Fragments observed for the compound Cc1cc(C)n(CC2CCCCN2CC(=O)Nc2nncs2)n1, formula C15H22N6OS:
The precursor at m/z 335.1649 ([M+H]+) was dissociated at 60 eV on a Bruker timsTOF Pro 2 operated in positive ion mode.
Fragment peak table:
(138.0925,0.10),(126.0920,0.04),(114.0126,0.19),(110.0973,1.00),(108.0812,0.04),(98.0973,0.09),(96.0806,0.06),(95.0735,0.07),(94.0655,0.07),(83.0858,0.04),(82.0654,0.57),(81.0702,0.14),(80.0496,0.04),(79.0544,0.09),(77.0386,0.03),(67.0546,0.04)
CCS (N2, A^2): 177.9
